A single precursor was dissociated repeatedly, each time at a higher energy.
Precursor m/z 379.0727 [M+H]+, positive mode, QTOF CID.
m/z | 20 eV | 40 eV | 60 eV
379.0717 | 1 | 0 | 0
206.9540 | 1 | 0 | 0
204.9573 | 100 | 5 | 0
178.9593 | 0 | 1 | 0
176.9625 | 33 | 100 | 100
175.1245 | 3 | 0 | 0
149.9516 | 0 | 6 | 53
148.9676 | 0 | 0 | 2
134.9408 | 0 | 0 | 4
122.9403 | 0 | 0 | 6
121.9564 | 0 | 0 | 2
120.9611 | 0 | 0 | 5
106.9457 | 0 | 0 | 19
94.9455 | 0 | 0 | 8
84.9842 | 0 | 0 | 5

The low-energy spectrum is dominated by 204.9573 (C6H3Cl2N2O2+), the high-energy spectrum by 176.9625 (C5H3Cl2N2O+).
FORMULA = C17H16Cl2N4O2
SMILES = Cc1cc(C)cc(N(CCC#N)C(=O)Cn2ncc(Cl)c(Cl)c2=O)c1
